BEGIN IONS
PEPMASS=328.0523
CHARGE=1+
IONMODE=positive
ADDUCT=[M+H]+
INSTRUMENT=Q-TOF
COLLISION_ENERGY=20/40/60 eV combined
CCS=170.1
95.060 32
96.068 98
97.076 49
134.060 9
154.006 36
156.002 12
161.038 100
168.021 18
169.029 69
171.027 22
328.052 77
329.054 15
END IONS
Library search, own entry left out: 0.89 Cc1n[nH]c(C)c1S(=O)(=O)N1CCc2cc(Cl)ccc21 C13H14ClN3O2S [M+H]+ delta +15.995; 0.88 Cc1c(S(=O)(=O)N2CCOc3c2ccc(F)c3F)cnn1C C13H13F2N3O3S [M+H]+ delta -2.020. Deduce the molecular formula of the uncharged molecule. C13H14ClN3O3S. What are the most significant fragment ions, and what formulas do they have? 154.006 C7H5ClNO+; 97.076 C5H9N2+; 96.068 C5H8N2+. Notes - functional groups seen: aniline nitrogen, sulfonamide, benzene ring, pyrazole, aryl chloride. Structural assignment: Cc1n[nH]c(C)c1S(=O)(=O)N1CCOc2ccc(Cl)cc21.
